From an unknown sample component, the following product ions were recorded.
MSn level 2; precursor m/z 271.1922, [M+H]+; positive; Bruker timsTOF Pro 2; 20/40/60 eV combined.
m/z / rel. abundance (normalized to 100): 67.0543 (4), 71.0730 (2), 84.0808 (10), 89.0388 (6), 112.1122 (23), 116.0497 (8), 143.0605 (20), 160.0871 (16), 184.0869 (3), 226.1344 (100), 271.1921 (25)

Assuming [M+H]+, what neutral mass results? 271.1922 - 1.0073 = 270.1849 Da.
Even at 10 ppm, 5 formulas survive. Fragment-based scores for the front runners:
C16H22N4 +1.8 ppm, 100%
C13H23FN4O -2.5 ppm, 20%
C15H27ClN2 -5.0 ppm, 20%
C10H24F2N4O2 -6.7 ppm, 1%
C15H26O4 +6.7 ppm, 2%
The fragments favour C16H22N4 (+1.8 ppm; RDBE 8).
Product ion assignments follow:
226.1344 C14H16N3+, loss of dimethylamine or ethylamine (C2H7N)
160.0871 C9H10N3+, loss of C7H13N
143.0605 C9H7N2+, loss of C7H16N2
112.1122 C7H14N+, loss of C9H9N3
84.0808 C5H10N+, loss of C11H13N3
67.0543 C5H7+, loss of C11H16N4
Fragment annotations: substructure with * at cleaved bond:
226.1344 *C1CCCC1Nc1ncnc2ccc(C)cc12
160.0871 *Nc1ncnc2ccc(C)cc12
143.0605 *c1ncnc2ccc(C)cc12
112.1122 *C1CCCC1N(C)C
The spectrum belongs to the C16H22N4 compound Cc1ccc2ncnc(NC3CCCC3N(C)C)c2c1.
